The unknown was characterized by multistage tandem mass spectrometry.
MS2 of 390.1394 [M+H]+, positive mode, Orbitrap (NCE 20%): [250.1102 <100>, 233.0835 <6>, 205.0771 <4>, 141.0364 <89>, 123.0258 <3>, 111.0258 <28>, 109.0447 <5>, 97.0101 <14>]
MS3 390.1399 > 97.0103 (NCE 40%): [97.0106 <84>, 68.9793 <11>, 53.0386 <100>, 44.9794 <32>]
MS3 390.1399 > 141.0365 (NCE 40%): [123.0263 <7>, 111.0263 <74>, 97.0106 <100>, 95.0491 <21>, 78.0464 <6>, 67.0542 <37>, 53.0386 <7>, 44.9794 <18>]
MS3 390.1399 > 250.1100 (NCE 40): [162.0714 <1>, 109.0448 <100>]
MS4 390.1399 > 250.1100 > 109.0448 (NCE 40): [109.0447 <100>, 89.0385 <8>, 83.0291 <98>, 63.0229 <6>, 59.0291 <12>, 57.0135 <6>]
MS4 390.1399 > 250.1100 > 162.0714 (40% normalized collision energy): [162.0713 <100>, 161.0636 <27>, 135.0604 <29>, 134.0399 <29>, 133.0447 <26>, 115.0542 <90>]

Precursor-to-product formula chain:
C18H21FN5O2S+ -(C13H16FN5O2)-> C5H5S+
C18H21FN5O2S+ -(C11H12FN5O)-> C7H9OS+
C18H21FN5O2S+ -(C7H8OS)-> C11H13FN5O+ -(C4H7N5O)-> C7H6F+
Question: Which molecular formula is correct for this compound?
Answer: C18H20FN5O2S
Question: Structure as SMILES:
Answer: Cc1c(NC(=O)NC(CCO)c2cccs2)nnn1Cc1ccccc1F
